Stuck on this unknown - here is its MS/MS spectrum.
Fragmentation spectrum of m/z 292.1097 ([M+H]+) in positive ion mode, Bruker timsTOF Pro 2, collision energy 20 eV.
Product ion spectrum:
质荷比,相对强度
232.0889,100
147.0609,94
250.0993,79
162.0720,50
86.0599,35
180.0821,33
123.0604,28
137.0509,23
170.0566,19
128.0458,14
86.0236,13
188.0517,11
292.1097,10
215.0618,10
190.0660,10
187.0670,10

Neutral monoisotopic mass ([M+H]+): 292.1097 - 1.0073 = 291.1024 Da
Q: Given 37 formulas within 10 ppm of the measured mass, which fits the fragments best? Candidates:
C7H20ClFN5O2P -1.0 ppm, 80%
C14H14FN3O3 +1.7 ppm, 98%
C8H15FN7O2P +5.3 ppm, 96%
Chosen: C14H14FN3O3. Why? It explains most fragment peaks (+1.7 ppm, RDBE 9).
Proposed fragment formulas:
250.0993 C12H13FN3O2+, loss of C2H2O
232.0889 C12H11FN3O+, loss of C2H4O2
180.0821 C10H11FNO+, loss of C4H4N2O2
162.0720 C10H9FN+, loss of C4H6N2O3
147.0609 C10H8F+, loss of C4H7N3O3
123.0604 C8H8F+, loss of C6H7N3O3
86.0599 C4H8NO+, loss of C10H7FN2O2
Substructure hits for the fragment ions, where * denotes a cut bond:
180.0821 *N1CC(O)CC1c1ccc(F)cc1
162.0720 *C1CC(c2ccc(F)cc2)N(*)C1
123.0604 *CC(*)c1ccc(F)cc1
86.0599 *C1CC(O)CN1*
The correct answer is 5-(4-fluorophenyl)-1-(5-methyl-1,2,4-oxadiazole-3-carbonyl)pyrrolidin-3-ol, C14H14FN3O3, SMILES Cc1nc(C(=O)N2CC(O)CC2c2ccc(F)cc2)no1.
